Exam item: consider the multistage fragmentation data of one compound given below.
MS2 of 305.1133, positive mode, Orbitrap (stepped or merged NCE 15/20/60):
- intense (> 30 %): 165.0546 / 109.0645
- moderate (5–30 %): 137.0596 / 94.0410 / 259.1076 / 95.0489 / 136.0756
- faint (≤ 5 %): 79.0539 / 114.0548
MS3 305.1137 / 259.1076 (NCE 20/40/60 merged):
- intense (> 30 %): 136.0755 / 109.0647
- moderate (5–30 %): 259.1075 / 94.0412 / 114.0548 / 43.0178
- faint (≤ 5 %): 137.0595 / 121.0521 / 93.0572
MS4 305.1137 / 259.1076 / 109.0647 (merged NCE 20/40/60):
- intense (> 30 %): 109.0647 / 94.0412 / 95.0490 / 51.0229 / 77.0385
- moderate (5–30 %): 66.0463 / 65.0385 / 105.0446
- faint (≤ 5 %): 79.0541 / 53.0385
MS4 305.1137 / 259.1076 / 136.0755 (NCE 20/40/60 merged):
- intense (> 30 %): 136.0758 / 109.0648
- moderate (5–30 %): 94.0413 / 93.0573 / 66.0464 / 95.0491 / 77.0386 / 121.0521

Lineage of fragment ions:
C15H17N2O5+, minus CH2O2 gives C14H15N2O3+, minus C7H6N2O2 gives C7H9O+
C15H17N2O5+, minus CH2O2 gives C14H15N2O3+, minus C6H5NO2 gives C8H10NO+
Ion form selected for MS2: [M+H]+. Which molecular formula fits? C15H16N2O5. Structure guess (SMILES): COc1ccc(C(NC(=O)Cc2cc(C)on2)C(=O)O)cc1.
